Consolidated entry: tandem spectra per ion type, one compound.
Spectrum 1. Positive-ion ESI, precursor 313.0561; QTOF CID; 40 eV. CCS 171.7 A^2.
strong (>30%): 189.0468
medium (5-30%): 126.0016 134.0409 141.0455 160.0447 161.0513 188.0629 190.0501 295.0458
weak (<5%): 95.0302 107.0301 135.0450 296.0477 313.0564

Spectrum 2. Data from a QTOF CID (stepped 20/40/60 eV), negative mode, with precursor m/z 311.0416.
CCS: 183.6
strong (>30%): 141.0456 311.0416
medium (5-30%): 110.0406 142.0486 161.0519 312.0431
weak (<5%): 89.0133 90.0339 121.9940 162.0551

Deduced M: 312.0488 from 313.0561 as [M+H]+, 312.0489 from 311.0416 as [M-H]-.
Formula: C15H9FN4OS
Fragments: from the [M-H]- precursor, 161.0519 C9H6FN2-; 141.0456 C9H5N2-
Name: N-(3-cyanothiophen-2-yl)-1-(2-fluorophenyl)-1H-pyrazole-3-carboxamide
Smiles: N(C(=O)c1ccn(-c2ccccc2F)n1)c1sccc1C#N
